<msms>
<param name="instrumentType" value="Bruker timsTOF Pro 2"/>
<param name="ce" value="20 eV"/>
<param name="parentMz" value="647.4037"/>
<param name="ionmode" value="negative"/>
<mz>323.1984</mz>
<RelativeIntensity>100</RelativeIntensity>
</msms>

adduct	[2M-H]-
formula	C17H28N2O4
fragments	323.1984 C17H27N2O4-
rdbe	5
